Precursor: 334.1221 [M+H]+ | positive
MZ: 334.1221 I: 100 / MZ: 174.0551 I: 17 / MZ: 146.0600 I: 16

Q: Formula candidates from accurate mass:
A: C16H19N3O3S (+0.3 ppm), C9H25ClN5O2PS (-2.1 ppm), C11H26Cl2N3O2P (+2.6 ppm), C10H20N7O2PS (+3.4 ppm); 35 CHNOPSFCl formulas within 5 ppm
Q: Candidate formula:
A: C16H19N3O3S
Q: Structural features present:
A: amide; sulfonamide; benzene ring; pyridine; piperazine
Q: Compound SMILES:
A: CCS(=O)(=O)N1CCN(C(=O)c2nccc3ccccc23)CC1
Q: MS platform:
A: Orbitrap ID-X
Q: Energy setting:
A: NCE 20%
